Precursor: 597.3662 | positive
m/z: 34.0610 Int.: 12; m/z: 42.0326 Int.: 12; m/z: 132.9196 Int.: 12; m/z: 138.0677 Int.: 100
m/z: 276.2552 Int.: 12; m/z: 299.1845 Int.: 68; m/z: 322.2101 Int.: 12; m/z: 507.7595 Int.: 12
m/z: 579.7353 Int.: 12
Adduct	[2M+H]+
Formula	C17H22N4O
Precursor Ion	C34H45N8O2+
Smiles	CCn1nc(C)c(C(=O)N2CCCCCc3ccccc32)n1
Instrument	Bruker timsTOF Pro 2
Collision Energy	60 eV
Ccs	229.3
